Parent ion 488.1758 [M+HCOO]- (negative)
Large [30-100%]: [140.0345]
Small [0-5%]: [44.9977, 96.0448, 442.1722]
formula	C24H27ClFN3O2
rdbe	12
name	N-[(2-CHLORO-4-FLUOROPHENYL)METHYL]-2-[1-(PIPERIDINE-1-CARBONYL)-1,2,3,4-TETRAHYDROISOQUINOLIN-2-YL]ACETAMIDE
smiles	O=C(CN1CCc2ccccc2C1C(=O)N1CCCCC1)NCc1ccc(F)cc1Cl
instrument	Orbitrap ID-X
collision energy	NCE 15%
